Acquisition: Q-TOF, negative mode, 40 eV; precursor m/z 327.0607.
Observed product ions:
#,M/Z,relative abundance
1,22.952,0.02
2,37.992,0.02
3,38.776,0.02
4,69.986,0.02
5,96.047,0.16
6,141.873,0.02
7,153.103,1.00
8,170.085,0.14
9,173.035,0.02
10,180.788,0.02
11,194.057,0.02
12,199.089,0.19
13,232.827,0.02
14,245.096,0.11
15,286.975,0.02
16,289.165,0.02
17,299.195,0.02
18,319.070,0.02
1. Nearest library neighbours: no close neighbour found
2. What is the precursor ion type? [M+Cl]-
3. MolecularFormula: C11H20N2O3S2
4. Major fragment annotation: 245.096 C10H17N2O3S-, 153.103 C8H13N2O-, 96.047 C5H6NO-
5. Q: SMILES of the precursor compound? S(=O)(=O)(CC)N1CCCC(C(=O)NC2CSC2)C1
6. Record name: 1-(ethanesulfonyl)-N-(thietan-3-yl)piperidine-3-carboxamide
